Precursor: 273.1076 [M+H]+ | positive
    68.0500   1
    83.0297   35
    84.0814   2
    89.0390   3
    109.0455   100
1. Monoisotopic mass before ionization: 272.0995
2. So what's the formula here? C12H17FN2O2S
3. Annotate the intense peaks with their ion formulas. 109.0455 C7H6F+, 89.0390 C7H5+
4. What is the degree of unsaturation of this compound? 5
5. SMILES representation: C(CN)(NS(=O)(=O)Cc1ccccc1F)C1CC1
6. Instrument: Bruker timsTOF Pro 2
7. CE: 60 eV
8. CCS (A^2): 158.9
